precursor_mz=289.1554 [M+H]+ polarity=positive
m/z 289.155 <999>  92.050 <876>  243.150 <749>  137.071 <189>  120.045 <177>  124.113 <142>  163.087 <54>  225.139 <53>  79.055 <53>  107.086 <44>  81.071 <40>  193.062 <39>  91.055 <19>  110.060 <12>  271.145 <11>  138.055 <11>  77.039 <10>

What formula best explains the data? C16H20N2O3
Composition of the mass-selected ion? C16H21N2O3+
Annotate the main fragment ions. 243.150 C15H19N2O+, 137.071 C7H9N2O+, 92.050 C6H6N+
Loss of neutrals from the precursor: CH2O2 (formic acid (or H2O + CO)) to 243.150
Which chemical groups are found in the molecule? carboxylic acid, amide, pyridine, pyrrolidine
Compound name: 1-(6-methylpyridine-2-carbonyl)-octahydro-1H-indole-2-carboxylic acid
Suggested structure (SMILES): O=C(O)C1CC2CCCCC2N1C(=O)c1cccc(C)n1
Instrument: Bruker timsTOF Pro 2
Collision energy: 20/40/60 eV combined
CCS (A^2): 165.7
